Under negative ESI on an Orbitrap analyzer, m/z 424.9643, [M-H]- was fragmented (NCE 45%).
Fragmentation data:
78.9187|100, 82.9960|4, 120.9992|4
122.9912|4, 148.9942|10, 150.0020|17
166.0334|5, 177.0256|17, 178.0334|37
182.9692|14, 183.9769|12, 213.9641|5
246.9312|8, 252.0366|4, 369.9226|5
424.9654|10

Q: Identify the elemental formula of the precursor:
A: C16H14BrN2O3S2-
Q: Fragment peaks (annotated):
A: 178.0334 C9H8NOS-, 150.0020 C7H4NOS-, 78.9187 Br-
Q: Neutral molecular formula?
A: C16H15BrN2O3S2
Q: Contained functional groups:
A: aniline nitrogen; sulfonamide; benzene ring; thiophene; aryl bromide
Q: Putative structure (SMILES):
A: CCc1cc(-c2csc(S(=O)(=O)Nc3ccc(C)cc3Br)c2)on1
